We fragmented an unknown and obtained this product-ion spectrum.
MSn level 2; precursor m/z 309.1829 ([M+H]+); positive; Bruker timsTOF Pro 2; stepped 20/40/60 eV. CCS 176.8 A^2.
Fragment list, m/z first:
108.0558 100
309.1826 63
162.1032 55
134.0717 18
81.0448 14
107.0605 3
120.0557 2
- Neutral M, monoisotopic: 308.1749
- Formula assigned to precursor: C17H21N6+
- Annotate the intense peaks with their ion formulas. 162.1032 C9H12N3+, 134.0717 C7H8N3+, 108.0558 C5H6N3+, 107.0605 C6H7N2+, 81.0448 C4H5N2+
- Fragment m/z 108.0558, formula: C5H6N3+
- For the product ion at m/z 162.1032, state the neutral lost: C8H9N3
- Assigned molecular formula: C17H20N6
- In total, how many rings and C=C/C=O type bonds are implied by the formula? 11
- Substructure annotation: aniline nitrogen, nitrile, pyridine, piperidine
- Top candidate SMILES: Cc1cc(C)c(C#N)c(NC2CCN(c3cccnn3)CC2)n1
